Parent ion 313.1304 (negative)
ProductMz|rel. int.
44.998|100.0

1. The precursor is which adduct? [M+HCOO]-
2. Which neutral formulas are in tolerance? C15H16N4O (-0.8 ppm), C7H18ClFN8 (-1.9 ppm), C8H13FN10 (+5.0 ppm); 10 CHNOPSFCl formulas within 5 ppm
3. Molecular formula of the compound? C15H16N4O
4. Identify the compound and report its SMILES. CC(=O)NC(C)c1cnn(-c2ccc(C#N)cc2)c1C
5. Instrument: Orbitrap ID-X
6. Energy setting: 15% (normalized)
